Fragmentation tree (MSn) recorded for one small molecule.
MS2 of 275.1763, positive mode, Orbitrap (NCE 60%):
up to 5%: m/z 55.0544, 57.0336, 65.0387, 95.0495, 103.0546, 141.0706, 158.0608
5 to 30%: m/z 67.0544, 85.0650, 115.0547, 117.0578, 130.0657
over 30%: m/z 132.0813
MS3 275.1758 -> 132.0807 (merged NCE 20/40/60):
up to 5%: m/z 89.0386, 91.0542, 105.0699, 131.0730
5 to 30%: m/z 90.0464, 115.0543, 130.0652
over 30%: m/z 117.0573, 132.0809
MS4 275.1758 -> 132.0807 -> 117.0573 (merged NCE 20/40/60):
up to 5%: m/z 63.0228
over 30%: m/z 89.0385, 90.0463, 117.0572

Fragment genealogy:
C16H23N2O2+ -(C7H13NO2)-> C9H10N+ -(CH3)-> C8H7N+
Adduct	[M+H]+
Formula	C16H22N2O2
Smiles	COC1(CC(=O)NC2Cc3ccccc3C2N)CCC1
